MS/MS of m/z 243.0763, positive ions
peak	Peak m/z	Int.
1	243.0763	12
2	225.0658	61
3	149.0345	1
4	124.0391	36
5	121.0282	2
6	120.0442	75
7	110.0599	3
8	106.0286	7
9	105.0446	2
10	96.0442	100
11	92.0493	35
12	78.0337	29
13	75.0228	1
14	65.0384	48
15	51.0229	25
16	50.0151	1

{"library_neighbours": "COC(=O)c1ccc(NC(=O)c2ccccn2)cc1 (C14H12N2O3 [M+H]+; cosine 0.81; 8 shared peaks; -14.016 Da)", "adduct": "[M+H]+", "candidate_formulas": "C13H10N2O3 (-0.5 ppm), C7H11N6O2P (+3.8 ppm), C8H19ClN2S2 (+5.0 ppm); 12 CHNOPSFCl formulas within 5 ppm", "formula": "C13H10N2O3", "neutral_losses": "H2O (water) to 225.0658", "smiles": "c1cc(NC(=O)c2ccccn2)ccc1C(=O)O", "name": "4-(pyridine-2-amido)benzoic acid", "instrument": "Orbitrap ID-X, MSn scans merged into one pseudo-MS2", "collision_energy": "merged NCE 20/30/40/60"}
